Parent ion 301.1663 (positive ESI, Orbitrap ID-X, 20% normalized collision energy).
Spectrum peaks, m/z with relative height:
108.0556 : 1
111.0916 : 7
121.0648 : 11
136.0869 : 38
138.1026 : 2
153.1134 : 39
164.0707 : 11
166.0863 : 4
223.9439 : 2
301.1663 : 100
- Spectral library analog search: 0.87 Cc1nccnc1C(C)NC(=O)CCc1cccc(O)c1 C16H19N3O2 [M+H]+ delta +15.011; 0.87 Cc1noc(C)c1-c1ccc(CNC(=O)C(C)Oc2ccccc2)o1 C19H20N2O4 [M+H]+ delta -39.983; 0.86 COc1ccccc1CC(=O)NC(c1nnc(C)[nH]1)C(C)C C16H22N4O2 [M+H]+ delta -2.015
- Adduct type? [M+H]+
- Computed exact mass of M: 300.1586
- Possible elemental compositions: C16H20N4O2 (+1.3 ppm), C10H26Cl2N6 (-1.9 ppm), C12H25FO7 (+2.0 ppm), C13H24ClF3N2 (+3.4 ppm), C15H25ClN2O2 (-4.8 ppm); 13 CHNOPSFCl formulas within 5 ppm
- Formula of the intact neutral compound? C16H20N4O2
- Peak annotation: 164.0707 C9H10NO2+, 153.1134 C7H13N4+, 136.0869 C7H10N3+, 121.0648 C8H9O+, 111.0916 C6H11N2+
- Give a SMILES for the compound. CCn1ncc(C=NNC(=O)Cc2ccc(OC)cc2)c1C
